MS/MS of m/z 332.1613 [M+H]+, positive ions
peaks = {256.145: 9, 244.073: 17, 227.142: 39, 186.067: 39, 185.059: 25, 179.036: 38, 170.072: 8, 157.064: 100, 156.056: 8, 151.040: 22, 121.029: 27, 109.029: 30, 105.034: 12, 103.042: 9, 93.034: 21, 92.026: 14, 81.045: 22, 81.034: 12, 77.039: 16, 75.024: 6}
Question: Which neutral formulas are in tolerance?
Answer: C12H24F3N3O2S (-0.3 ppm), C11H27Cl2N5O2 (-0.5 ppm), C17H21N3O4 (+2.5 ppm), C15H26NO5P (-2.5 ppm), C14H25N3O4S (-7.7 ppm); 44 CHNOPSFCl formulas within 10 ppm
Question: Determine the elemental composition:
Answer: C17H21N3O4
Question: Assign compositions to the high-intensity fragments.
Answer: 186.067 C10H8N3O+, 151.040 C8H7O3+, 121.029 C7H5O2+, 93.034 C6H5O+, 81.045 C4H5N2+
Question: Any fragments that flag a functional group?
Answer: 105.034 = benzoyl, 77.039 = phenyl
Question: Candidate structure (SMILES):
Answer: C(=O)(Nc1ccn(CCC(C)C)n1)c1cccc(OCC(=O)O)c1
Question: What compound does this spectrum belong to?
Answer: 2-(3-{[1-(3-methylbutyl)-1H-pyrazol-3-yl]carbamoyl}phenoxy)acetic acid
Question: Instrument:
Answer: Bruker timsTOF Pro 2
Question: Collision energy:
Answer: 60 eV
Question: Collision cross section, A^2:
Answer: 185.9
